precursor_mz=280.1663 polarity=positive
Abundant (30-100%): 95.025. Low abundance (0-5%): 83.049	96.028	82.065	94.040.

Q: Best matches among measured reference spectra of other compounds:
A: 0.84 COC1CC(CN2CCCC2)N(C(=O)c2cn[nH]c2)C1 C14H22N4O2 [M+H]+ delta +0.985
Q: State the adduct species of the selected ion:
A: [M+H]+
Q: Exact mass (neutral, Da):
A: 279.1583
Q: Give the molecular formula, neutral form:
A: C14H21N3O3
Q: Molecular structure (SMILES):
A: O=C(NCC1(O)CCOC1)c1ccn(C2CCCC2)n1
Q: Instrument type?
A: Bruker timsTOF Pro 2
Q: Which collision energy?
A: 60 eV
Q: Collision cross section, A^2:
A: 169.8
